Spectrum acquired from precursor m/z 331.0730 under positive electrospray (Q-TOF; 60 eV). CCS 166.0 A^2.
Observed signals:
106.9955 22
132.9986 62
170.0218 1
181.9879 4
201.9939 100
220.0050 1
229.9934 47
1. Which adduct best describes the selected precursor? [M+H]+
2. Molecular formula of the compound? C14H13F3N2O2S
3. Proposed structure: CC1(O)CCN(C(=O)c2cccc3sc(C(F)(F)F)nc23)C1
